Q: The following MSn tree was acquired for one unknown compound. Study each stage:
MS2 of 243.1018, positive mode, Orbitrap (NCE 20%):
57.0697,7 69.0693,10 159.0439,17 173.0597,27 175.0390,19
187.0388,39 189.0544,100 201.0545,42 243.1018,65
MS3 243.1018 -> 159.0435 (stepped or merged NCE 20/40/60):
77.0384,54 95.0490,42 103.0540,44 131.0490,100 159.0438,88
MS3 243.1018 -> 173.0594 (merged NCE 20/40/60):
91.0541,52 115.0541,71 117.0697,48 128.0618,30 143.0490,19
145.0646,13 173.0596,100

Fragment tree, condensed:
C15H15O3+ -(C5H8O)-> C10H7O2+
C15H15O3+ -(C4H6O)-> C11H9O2+
Which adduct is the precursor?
[M+H-H2O]+
Which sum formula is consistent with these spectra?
C15H16O4
Pathway, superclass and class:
Shikimates and Phenylpropanoids; Coumarins; Simple coumarins
Putative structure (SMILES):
c1cc(=O)oc2c(CC3OC3(C)C)c(OC)ccc12
Common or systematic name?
Meranzin
Producer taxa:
Murraya gleniei, Murraya paniculata, Murraya exotica, Citrus wilsonii and others
